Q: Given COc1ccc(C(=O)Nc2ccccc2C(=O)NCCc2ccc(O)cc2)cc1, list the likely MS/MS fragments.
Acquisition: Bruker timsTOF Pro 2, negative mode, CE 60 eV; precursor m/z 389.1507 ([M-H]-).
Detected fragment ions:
strong (>30%): 210.056 236.059
medium (5-30%): 92.027 118.030 182.061 208.064 209.048 235.050
CCS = 186.8
